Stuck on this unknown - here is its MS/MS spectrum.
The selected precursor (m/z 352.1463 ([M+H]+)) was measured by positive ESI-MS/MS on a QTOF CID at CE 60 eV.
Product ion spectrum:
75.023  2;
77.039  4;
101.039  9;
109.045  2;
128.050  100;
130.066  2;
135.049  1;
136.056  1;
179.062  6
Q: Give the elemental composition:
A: C20H18FN3O2
Q: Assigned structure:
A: c12ccccc1ccc(C(=O)Nc1cc(F)cc(N3CCOCC3)c1)n2
